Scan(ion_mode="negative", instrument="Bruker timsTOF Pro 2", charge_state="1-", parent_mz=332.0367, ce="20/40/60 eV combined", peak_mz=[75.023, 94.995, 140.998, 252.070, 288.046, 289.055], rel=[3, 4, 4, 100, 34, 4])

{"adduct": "[M-H]-", "candidate_formulas": "C13H16ClNO5S (+0.6 ppm), C10H13FN5O3PS (-6.3 ppm), C9H7ClF3N9 (-7.6 ppm), C9H18Cl2N3O4P (+8.3 ppm), C12H17ClN3O2PS (-8.4 ppm); 91 CHNOPSFCl formulas within 10 ppm", "formula": "C13H16ClNO5S", "groups": "carboxylic acid, methoxy, sulfonamide, benzene ring, aryl chloride", "smiles": "COCC(NS(=O)(=O)c1ccc(C(=O)O)c(Cl)c1)C1CC1"}
